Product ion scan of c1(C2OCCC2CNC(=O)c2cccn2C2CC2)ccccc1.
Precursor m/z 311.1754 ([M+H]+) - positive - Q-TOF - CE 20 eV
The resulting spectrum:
data = [
    (106.066,7,"C7H8N+"),
    (134.061,100,"C8H8NO+"),
    (151.087,2,"C8H11N2O+"),
    (163.087,7,"C9H11N2O+"),
    (311.175,3,"C19H23N2O2+")
]
CCS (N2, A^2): 174.1
